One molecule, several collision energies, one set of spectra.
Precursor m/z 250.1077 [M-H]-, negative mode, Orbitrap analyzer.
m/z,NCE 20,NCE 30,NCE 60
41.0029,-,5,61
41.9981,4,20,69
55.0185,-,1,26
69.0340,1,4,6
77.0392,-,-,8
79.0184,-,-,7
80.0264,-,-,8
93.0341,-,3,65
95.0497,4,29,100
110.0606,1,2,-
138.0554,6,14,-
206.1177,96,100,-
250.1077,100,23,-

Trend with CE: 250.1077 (C13H16NO4-) dominant early, 95.0497 (C6H7O-) dominant late.
{"formula": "C13H17NO4", "smiles": "Cc1cc(C)c(C(=O)N2CCC(C)(C(=O)O)C2)o1"}
